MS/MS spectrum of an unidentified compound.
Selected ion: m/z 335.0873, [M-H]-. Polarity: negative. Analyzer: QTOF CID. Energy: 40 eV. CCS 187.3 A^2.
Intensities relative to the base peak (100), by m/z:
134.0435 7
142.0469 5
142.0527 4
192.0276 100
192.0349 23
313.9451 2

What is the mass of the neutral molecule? 336.0944. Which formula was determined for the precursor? C16H16FN2O3S-. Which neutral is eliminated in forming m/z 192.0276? C6H9NO3. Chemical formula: C16H17FN2O3S. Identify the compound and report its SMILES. CC(C)(CNC(=O)c1cnc(Cc2ccc(F)cc2)s1)C(=O)O.
